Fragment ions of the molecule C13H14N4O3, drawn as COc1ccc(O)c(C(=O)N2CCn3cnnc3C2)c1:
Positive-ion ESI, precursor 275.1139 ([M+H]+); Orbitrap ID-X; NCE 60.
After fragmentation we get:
125.082(100%)
100.050(9%)
95.049(2%)
82.040(2%)
70.040(6%)
56.049(64%)
44.049(5%)
